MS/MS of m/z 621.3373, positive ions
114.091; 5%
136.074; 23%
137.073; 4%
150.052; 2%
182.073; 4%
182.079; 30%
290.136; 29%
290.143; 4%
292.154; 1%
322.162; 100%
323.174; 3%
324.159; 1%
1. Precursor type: [2M+Na]+
2. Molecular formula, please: C15H25NO5
3. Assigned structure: COCC1(C(=O)O)CCCN1C(=O)CCC1CCOCC1
4. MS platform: Bruker timsTOF Pro 2
5. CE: 60 eV
6. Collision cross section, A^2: 224.6
